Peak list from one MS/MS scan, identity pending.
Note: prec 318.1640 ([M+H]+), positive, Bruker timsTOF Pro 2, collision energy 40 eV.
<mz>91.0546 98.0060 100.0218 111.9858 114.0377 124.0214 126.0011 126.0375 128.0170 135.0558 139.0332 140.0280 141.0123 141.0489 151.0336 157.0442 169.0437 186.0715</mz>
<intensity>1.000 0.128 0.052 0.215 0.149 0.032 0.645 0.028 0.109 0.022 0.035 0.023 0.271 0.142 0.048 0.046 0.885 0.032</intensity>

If [M+H]+ is correct, the neutral compound is 318.1640 - 1.0073 = 317.1567 Da.
Mass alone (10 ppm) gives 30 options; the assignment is C17H23N3OS, error +1.7 ppm, RDBE 8.
Major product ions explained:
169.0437 C7H9N2OS+, loss of C10H15N
141.0123 C5H5N2OS+, loss of C12H19N
126.0011 C5H4NOS+, loss of C12H20N2
111.9858 C4H2NOS+, loss of C13H22N2
91.0546 C7H7+, loss of C10H17N3OS; benzyl/tropylium
Best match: CCC(Cc1ccccc1)N(CC)C(=O)c1csc(CN)n1 [C17H23N3OS]
